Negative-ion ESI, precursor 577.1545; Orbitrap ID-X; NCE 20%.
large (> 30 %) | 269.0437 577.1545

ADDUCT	[M-H]-
NEUTRAL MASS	578.1636
FORMULA	C27H30O14
PRECURSOR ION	C27H29O14-
CLASS	Flavonoid glycosides
GROUPS	phenol, alcohol, glycoside, benzene ring
SMILES	OC1C(CO)OC(Oc2cc(O)c3c(=O)cc(-c4ccc(OC5OC(C)C(O)C(O)C5O)cc4)oc3c2)C(O)C1O
